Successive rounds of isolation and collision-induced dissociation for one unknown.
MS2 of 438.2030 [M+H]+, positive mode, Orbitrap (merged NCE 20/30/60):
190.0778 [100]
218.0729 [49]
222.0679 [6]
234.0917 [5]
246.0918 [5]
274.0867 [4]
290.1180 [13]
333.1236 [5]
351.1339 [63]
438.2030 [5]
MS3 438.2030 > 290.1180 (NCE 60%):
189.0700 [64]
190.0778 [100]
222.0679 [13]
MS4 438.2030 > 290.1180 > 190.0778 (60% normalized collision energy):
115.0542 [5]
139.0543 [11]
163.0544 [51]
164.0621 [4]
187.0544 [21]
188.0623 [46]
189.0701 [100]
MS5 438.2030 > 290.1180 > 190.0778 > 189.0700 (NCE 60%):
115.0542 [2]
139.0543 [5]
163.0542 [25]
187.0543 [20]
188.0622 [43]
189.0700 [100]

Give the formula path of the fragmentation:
C24H28N3O5+ -(C5H12N2O3)-> C19H16NO2+ -(C4H6NO2)-> C15H10+ -(H)-> C15H9+
Question: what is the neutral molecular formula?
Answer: C24H27N3O5
Question: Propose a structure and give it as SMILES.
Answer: CC(O)C(NC(=O)c1ccc(C#Cc2ccc(CN3CCOCC3)cc2)cc1)C(=O)NO
